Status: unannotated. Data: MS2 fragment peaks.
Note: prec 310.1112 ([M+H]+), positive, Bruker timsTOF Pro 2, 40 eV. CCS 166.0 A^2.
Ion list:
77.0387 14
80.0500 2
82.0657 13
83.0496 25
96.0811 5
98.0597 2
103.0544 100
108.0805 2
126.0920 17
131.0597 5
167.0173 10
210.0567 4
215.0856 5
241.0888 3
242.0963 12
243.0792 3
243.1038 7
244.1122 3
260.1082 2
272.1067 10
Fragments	210.0567 C10H12NO2S+; 167.0173 C8H7O2S+; 126.0920 C7H12NO+; 103.0544 C8H7+; 96.0811 C6H10N+; 83.0496 C5H7O+; 82.0657 C5H8N+; 77.0387 C6H5+
Formula	C15H19NO4S
Rdbe	7
Smiles	C=Cc1ccc(S(=O)(=O)N2CCOCC23CCOC3)cc1
